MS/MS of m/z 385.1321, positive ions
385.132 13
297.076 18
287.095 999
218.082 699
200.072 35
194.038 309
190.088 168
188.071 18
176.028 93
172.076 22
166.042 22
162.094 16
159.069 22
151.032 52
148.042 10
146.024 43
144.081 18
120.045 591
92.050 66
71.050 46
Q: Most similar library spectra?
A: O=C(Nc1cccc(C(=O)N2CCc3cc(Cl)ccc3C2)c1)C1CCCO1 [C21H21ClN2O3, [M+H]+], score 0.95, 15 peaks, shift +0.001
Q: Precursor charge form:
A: [M+H]+
Q: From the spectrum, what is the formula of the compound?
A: C21H21ClN2O3
Q: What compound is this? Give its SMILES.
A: O=C(Nc1cccc(C(=O)N2CCc3ccc(Cl)cc3C2)c1)C1CCCO1
Q: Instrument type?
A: Bruker timsTOF Pro 2
Q: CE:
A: 40 eV
Q: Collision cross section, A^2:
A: 198.7
